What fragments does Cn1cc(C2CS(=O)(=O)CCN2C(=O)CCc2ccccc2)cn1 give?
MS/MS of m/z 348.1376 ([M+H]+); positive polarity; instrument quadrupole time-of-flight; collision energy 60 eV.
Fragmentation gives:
65.0390 (27), 77.0384 (159, C6H5+), 79.0543 (218, C6H7+), 80.0498 (46, C5H6N+), 83.0613 (72, C4H7N2+), 91.0546 (999, C7H7+), 103.0548 (198, C8H7+), 105.0704 (822, C8H9+), 107.0610 (142, C6H7N2+), 108.0680 (124, C6H8N2+), 109.0764 (349, C6H9N2+), 134.0282 (20, C4H8NO2S+), 136.0868 (26, C7H10N3+)
CCS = 178.3
